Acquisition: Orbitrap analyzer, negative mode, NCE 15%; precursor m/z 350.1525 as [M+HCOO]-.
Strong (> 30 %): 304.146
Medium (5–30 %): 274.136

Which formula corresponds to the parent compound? C16H20FN3O2. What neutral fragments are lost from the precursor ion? CH2O2 (formic acid from the adduct) to 304.146. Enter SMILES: CC(C)c1cc(C(=O)NC(CO)c2ccc(F)cc2)n(C)n1.
